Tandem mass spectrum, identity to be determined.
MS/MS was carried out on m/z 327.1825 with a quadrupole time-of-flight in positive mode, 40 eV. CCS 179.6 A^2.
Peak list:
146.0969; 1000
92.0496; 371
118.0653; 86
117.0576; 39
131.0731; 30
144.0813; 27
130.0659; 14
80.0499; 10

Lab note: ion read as [M+H]+, so M = 327.1825 - 1.0073 = 326.1752 Da.
Elemental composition C18H22N4O2 (+2.9 ppm, RDBE 10), picked from 32 formulas within 10 ppm.
Identify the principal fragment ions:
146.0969 C10H12N+, loss of C8H11N3O2
118.0653 C8H8N+, loss of C10H15N3O2
117.0576 C8H7N+, loss of C10H16N3O2
92.0496 C6H6N+, loss of C12H17N3O2
Give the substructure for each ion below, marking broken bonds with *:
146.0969 *C1(c2cccnc2)CCCC1
Identification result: N-[(1S,2R,3R)-3-hydroxy-2-(1H-pyrazol-1-yl)cyclobutyl]-1-(pyridin-3-yl)cyclopentane-1-carboxamide (C18H22N4O2) with SMILES O=C(NC1CC(O)C1n1cccn1)C1(c2cccnc2)CCCC1.
